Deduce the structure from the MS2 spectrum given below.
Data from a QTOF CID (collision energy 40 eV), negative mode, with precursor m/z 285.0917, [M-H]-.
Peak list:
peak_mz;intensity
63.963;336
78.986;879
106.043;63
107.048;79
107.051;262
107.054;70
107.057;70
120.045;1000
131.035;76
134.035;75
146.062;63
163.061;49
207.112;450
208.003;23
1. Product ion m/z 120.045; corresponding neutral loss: C5H11NO3S
2. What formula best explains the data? C12H18N2O4S
3. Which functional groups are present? amide, methoxy, sulfonamide, benzene ring
4. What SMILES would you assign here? COc1ccc(CNC(=O)CN(C)S(C)(=O)=O)cc1
